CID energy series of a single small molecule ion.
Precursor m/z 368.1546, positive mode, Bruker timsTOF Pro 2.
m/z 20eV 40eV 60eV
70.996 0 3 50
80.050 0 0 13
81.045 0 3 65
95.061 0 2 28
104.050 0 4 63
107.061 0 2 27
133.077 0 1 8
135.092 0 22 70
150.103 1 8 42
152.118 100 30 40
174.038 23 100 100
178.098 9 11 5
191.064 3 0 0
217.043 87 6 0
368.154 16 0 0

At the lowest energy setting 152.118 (C8H14N3+) is the base peak; at the highest, 174.038 (C10H8NS+) is.
- What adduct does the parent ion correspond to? [M+H]+
- Product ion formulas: 217.043 C11H9N2OS+; 178.098 C9H12N3O+; 174.038 C10H8NS+; 152.118 C8H14N3+; 150.103 C8H12N3+; 135.092 C8H11N2+; 107.061 C6H7N2+; 104.050 C7H6N+
- Write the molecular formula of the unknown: C19H21N5OS
- Best-matching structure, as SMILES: O=C(NCc1csc(-c2ccccc2)n1)N1CCC(c2ccn[nH]2)CC1
